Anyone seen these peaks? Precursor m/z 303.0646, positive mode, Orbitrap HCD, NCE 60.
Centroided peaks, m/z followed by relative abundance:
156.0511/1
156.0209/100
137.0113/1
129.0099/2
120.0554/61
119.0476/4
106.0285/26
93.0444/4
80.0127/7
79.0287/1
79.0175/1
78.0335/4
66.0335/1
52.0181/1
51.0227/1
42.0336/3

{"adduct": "[M+H]+", "formula": "C14H11ClN4O2", "groups": "amide, methoxy, benzene ring, imidazole, aryl chloride", "smiles": "c1(C(=O)Nc2ccc(OC)c(Cl)c2)ccc2nccn2n1"}
